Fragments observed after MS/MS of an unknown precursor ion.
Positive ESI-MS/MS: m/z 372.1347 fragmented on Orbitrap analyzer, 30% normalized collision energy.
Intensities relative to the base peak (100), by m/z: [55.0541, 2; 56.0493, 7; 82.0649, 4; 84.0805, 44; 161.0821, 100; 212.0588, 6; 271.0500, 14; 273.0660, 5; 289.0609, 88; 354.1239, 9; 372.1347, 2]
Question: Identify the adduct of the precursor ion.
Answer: [M+H]+
Question: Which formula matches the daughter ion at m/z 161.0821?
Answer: C8H9N4+
Question: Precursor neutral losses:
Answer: H2O (water) to 354.1239
Question: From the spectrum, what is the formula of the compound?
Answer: C17H18ClN7O
Question: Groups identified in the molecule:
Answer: amide; secondary amine; pyridine; piperidine; pyrazole; aryl chloride
Question: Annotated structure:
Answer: c1cccnc1-c1[nH]ncc1NC(=O)c1nn(C2CCNCC2)cc1Cl
